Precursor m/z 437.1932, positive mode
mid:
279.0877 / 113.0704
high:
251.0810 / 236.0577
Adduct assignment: [M+H]+
Candidate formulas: C22H24N6O4 (0.0 ppm), C20H33ClO8 (-1.1 ppm), C22H27ClF2N4O (+4.1 ppm), C20H29FN6S2 (-4.6 ppm); 92 CHNOPSFCl formulas within 5 ppm
Chemical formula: C22H24N6O4
What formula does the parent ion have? C22H25N6O4+
Assigned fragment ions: 279.0877 C15H11N4O2+; 236.0577 C12H6N5O+; 113.0704 C5H9N2O+
Suggested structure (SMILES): CCOC(=O)N1CCN(C(=O)c2nnn(-c3ccccc3OC)c2-c2ccccn2)CC1
Instrument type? Orbitrap ID-X
Which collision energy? NCE 30
